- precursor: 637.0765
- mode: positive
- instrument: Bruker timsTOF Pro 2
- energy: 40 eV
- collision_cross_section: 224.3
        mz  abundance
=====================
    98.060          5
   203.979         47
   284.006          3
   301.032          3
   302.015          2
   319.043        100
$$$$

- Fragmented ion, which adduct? [2M+H]+
- Determine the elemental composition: C11H14N2O5S2
- Best-matching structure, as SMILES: Cc1sc(C(=O)N2CCC(C(=O)O)C2)cc1S(N)(=O)=O
